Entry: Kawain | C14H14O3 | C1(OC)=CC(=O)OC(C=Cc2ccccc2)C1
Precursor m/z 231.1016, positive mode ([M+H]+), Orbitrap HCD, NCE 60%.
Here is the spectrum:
	55.0177/7
	65.0384/4
	68.9969/12
	91.0540/32
	95.0489/11
	115.0541/100
	128.0619/46
	129.0697/32
	141.0697/8
	142.0777/5
	145.0647/7
	152.0619/92
	153.0697/73
	154.0775/9
	155.0853/5
	169.0649/21
	170.0726/12
	181.0647/6
